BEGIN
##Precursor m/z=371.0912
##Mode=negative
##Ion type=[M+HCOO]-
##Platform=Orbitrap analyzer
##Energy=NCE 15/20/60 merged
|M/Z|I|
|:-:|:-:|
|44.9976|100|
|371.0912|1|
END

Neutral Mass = 326.0936
Formula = C14H18N2O5S
Groups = amide, sulfonamide, benzene ring, piperidine
Smiles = NC(=O)C1CCN(S(=O)(=O)c2ccc3c(c2)OCCO3)CC1
